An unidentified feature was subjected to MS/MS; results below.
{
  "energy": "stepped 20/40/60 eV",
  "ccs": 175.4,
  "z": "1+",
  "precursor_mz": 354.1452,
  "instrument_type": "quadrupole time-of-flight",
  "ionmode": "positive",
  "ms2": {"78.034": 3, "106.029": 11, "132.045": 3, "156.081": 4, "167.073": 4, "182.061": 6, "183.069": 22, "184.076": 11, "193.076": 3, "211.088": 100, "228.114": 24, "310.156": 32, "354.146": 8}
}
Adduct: [M+H]+
Formula: C19H19N3O4
Smiles: O=C(Nc1cccc(CNC(=O)C2(C(=O)O)CCC2)c1)c1ccncc1
